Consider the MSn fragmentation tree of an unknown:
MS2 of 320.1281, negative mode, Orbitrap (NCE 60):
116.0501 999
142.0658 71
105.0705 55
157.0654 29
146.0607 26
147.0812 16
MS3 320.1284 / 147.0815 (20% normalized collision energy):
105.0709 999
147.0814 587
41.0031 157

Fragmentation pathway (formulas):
C20H18NO3-, minus C10H7NO2 gives C10H11O-
- Precursor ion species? [M-H]-
- So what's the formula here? C20H19NO3
- Connectivity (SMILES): Cc1ccc(C(=O)CC(C(=O)O)c2c[nH]c3ccccc23)c(C)c1
- Identify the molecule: Auxinole
